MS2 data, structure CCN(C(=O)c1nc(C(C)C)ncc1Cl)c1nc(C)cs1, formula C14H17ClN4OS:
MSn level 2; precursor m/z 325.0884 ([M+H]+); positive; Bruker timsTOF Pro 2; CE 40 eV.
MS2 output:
mass = [289.112,269.063,261.081,246.058,245.051,207.083,182.049,169.044,157.053,155.038,141.049,141.014,127.034,114.025,112.991,85.980]
y = [6,2,47,9,3,2,32,10,4,74,4,4,3,3,100,16]
label = ["C14H17N4OS+","C11H14ClN4S+","C12H13N4OS+","","","","C8H9ClN3+","","C7H10ClN2+","C7H8ClN2+","C6H9N2S+","","","C4H6N2S+","C4H2ClN2+",""]
Collision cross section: 173.5
